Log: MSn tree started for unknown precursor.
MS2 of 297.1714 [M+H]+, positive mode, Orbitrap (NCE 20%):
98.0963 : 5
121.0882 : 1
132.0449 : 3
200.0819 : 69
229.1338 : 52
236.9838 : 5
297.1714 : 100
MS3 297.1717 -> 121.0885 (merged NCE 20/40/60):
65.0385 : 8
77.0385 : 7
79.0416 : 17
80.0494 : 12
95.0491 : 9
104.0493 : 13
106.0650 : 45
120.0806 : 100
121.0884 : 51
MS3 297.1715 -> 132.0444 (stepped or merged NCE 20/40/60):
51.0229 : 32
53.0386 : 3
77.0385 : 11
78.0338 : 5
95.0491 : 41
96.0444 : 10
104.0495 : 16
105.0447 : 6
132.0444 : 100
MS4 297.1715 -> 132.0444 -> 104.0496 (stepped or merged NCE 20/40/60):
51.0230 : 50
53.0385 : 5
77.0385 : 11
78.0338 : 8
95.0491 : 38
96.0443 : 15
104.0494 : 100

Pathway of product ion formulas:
C17H21N4O+ -(C9H15N3)-> C8H6NO+ -(CO)-> C7H6N+
formula	C17H20N4O
smiles	N(C(=O)N1C2CCC1CC2)c1cccc(Cn2ccnc2)c1
